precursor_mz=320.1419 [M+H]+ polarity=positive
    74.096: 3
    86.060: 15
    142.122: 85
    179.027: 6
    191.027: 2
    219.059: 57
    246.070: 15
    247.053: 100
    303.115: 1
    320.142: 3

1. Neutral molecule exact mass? 319.1354
2. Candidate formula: C16H21N3O2S
3. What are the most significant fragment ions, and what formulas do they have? 247.053 C12H11N2O2S+; 246.070 C12H12N3OS+; 219.059 C11H11N2OS+; 179.027 C8H7N2OS+; 142.122 C8H16NO+; 86.060 C4H8NO+
4. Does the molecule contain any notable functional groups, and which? amide, thiophene
5. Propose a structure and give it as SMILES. CCC(C)NC(=O)CCCn1nc(-c2cccs2)ccc1=O
6. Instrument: Orbitrap ID-X
7. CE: NCE 30
